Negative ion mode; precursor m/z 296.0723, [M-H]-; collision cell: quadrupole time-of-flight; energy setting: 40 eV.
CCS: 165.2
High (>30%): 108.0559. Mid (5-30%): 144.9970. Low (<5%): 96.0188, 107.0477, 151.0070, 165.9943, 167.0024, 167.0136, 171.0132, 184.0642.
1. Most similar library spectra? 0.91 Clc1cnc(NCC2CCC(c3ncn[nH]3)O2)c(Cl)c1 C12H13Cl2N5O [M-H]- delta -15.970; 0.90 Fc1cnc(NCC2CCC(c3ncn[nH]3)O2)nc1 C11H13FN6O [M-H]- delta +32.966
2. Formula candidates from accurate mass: C13H11N7S (-0.3 ppm), C12H13ClFN5O (+1.0 ppm), C17H12FNO3 (-1.8 ppm), C12H21ClFNS2 (+2.6 ppm), C14H13F2NO4 (-5.7 ppm); 44 CHNOPSFCl formulas within 10 ppm
3. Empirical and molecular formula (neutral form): C12H13ClFN5O
4. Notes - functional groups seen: pyridine, aryl fluoride, aryl chloride
5. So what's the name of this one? 5-chloro-3-fluoro-N-{[(2R,5S)-5-(1H-1,2,4-triazol-5-yl)oxolan-2-yl]methyl}pyridin-2-amine
6. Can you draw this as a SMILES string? Fc1cc(Cl)cnc1NCC1CCC(c2ncn[nH]2)O1
